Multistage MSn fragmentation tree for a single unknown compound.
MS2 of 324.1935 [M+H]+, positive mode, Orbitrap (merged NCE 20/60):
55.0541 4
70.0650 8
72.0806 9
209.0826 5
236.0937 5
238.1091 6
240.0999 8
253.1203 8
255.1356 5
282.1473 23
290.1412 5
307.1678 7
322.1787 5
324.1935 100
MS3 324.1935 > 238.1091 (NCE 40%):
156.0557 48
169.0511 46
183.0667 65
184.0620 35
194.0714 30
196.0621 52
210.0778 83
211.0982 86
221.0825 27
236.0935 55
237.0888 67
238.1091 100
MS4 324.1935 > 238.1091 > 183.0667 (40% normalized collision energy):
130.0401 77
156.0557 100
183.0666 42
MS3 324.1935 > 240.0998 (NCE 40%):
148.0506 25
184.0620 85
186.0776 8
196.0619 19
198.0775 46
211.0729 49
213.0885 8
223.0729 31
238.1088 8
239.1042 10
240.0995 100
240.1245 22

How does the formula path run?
C17H22N7+ -(C4H10N2)-> C13H12N5+ -(C3H5N)-> C10H7N4+
C17H22N7+ -(C6H12)-> C11H10N7+
Q: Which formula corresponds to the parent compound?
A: C17H21N7
Q: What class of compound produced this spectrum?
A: Organoheterocyclic compounds > Diazanaphthalenes > Naphthyridines
Q: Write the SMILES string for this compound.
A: N#Cc1c(N2CCCC2)nc(N)c2c(N)nc(N3CCCC3)cc12
